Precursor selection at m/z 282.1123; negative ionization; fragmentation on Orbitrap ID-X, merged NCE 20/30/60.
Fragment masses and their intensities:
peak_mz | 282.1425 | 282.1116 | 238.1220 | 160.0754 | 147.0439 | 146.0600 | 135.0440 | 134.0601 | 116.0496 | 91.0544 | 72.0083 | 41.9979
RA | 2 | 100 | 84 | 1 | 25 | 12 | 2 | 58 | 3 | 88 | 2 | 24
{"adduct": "[M-H]-", "neutral_mass": "283.1208", "candidate_formulas": "C12H26ClNS2 (+0.2 ppm), C9H21N3O5S (-2.2 ppm), C11H22ClNO5 (+3.3 ppm), C17H17NO3 (-4.5 ppm); 14 CHNOPSFCl formulas within 5 ppm", "formula": "C17H17NO3", "fragments": "238.1220 C16H16NO-; 134.0601 C8H8NO-; 91.0544 C7H7-", "diagnostic_ions": "41.9979 = cyanate", "name": "p-toluic-acid L-phenylalanine", "smiles": "Cc1ccc(C(=O)NC(Cc2ccccc2)C(=O)O)cc1"}
